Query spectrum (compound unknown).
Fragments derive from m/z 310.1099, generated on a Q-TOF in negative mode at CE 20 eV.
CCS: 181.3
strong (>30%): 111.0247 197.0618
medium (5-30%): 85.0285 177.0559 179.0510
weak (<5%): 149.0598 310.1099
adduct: [M-H]-
formula: C15H18FNO5
groups: carboxylic acid; amide; benzene ring; morpholine; aryl fluoride
name: 4-[2-(2-fluorophenoxy)butanoyl]morpholine-3-carboxylic acid
smiles: CCC(Oc1ccccc1F)C(=O)N1CCOCC1C(=O)O
